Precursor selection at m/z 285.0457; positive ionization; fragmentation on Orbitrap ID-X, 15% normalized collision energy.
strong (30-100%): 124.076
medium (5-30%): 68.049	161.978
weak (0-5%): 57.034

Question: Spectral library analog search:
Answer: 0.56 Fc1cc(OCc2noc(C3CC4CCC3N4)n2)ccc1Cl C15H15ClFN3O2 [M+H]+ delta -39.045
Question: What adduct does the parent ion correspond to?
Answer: [M+H]+
Question: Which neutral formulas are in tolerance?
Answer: C11H15Cl2FO3 (+0.7 ppm), C12H13ClN2O2S (-0.7 ppm), C5H12F4N4OS2 (-1.6 ppm), C7H14Cl2N6S (+2.3 ppm), C7H13ClF4N2OS (+3.9 ppm); 29 CHNOPSFCl formulas within 5 ppm
Question: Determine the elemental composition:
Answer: C12H13ClN2O2S
Question: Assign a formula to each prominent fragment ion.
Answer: 161.978 C5H5ClNOS+; 124.076 C7H10NO+; 68.049 C4H6N+
Question: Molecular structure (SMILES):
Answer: n1cccc(Cl)c1[S+]([O-])Cc1c(C)noc1CC
